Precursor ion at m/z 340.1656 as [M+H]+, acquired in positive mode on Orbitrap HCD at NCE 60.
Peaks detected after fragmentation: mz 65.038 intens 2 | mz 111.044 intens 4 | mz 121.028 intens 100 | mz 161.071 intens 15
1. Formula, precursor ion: C19H22N3O3+
2. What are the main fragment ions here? 161.071 C9H9N2O+; 121.028 C7H5O2+
3. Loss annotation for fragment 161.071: C10H13NO2
4. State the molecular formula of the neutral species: C19H21N3O3
5. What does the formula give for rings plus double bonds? 11
6. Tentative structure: CC(C)Oc1ccc(C(=O)NCc2cc(-c3ccco3)n(C)n2)cc1
